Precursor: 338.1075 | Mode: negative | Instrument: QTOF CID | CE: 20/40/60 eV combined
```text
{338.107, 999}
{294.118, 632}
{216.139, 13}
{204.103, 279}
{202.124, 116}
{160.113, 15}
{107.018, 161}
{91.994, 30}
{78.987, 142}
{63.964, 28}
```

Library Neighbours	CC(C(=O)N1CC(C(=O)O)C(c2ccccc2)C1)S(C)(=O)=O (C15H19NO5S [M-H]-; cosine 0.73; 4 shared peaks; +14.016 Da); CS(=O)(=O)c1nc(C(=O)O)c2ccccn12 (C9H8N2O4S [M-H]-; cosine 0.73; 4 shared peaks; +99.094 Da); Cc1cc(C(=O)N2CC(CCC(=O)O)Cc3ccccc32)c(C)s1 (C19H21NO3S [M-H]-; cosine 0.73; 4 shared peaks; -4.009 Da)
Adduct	[M-H]-
Neutral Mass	339.1140
Candidate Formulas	C16H21NO5S (+2.2 ppm), C8H17F4N5O5 (-5.3 ppm), C9H18FN7O4S (+6.7 ppm); 63 CHNOPSFCl formulas within 10 ppm
Formula	C16H21NO5S
Smiles	S(C)(=O)(=O)C(C)C(=O)N1CCC(c2ccccc2C(=O)O)CC1
